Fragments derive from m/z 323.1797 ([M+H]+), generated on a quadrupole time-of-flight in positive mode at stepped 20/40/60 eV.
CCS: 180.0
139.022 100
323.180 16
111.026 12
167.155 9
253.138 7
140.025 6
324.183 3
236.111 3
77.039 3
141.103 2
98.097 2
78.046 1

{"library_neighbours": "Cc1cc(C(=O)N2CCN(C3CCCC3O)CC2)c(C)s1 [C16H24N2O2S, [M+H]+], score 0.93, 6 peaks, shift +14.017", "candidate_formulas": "C14H24F6O (-2.2 ppm), C17H26N2O2S (+2.9 ppm), C19H27ClO2 (+7.7 ppm), C10H23FN8OS (+7.7 ppm); 29 CHNOPSFCl formulas within 10 ppm", "formula": "C17H26N2O2S", "groups": "amide; piperidine; thiophene", "smiles": "CCCC(=O)NCC1CCCN(C(=O)c2cc(C)sc2C)C1"}
